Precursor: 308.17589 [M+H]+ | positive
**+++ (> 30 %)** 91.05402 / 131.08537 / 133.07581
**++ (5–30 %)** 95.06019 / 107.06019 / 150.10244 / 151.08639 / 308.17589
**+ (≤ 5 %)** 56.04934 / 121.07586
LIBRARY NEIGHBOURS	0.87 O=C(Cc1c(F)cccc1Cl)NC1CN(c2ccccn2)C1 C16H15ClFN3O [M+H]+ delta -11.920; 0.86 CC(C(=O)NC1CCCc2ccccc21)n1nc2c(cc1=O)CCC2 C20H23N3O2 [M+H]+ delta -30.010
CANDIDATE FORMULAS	C11H23ClFN7 (-0.4 ppm), C19H21N3O (+0.5 ppm), C11H22F5N3O (+1.0 ppm), C16H22FN3O2 (-3.2 ppm), C14H21F4N3 (+4.7 ppm); 8 CHNOPSFCl formulas within 5 ppm
FORMULA	C19H21N3O
PRECURSOR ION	C19H22N3O+
DIAGNOSTIC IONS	91.05402 = benzyl/tropylium
GROUPS	amide; benzene ring; pyridine
SMILES	O=C(NC1CN(c2ccccn2)C1)C1CCCc2ccccc21
INSTRUMENT	Orbitrap ID-X
COLLISION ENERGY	45% (normalized)
